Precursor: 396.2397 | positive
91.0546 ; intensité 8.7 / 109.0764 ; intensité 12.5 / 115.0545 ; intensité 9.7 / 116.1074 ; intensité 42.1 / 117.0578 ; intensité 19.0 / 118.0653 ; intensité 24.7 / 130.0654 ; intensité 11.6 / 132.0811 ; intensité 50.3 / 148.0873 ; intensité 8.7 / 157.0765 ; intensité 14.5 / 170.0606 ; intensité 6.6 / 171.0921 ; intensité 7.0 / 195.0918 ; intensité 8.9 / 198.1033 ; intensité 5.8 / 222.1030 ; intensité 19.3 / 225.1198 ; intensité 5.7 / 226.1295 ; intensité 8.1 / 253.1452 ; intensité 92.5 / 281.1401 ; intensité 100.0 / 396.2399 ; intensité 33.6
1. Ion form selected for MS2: [M+H]+
2. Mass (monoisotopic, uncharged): 395.2321
3. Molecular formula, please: C22H29N5O2
4. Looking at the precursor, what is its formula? C22H30N5O2+
5. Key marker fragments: 91.0546 = benzyl/tropylium
6. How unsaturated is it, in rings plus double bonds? 11
7. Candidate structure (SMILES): Cc1c(-c2cc(CNc3ccccc3CN3CCC(CO)CC3)on2)cnn1C
8. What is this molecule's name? (1-{[2-({[3-(1,5-dimethyl-1H-pyrazol-4-yl)-1,2-oxazol-5-yl]methyl}amino)phenyl]methyl}piperidin-4-yl)methanol
9. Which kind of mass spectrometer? Bruker timsTOF Pro 2
10. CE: stepped 20/40/60 eV
11. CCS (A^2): 199.2
